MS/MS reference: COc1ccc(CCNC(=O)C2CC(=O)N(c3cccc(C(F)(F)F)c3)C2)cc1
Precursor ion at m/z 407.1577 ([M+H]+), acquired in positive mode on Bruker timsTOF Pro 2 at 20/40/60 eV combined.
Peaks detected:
77.0386	38
79.0545	50
103.0546	58
105.0703	172
120.0572	40
127.0358	47
135.0812	738
174.0534	999
216.1027	81
234.1131	225
367.1458	29
407.1583	625
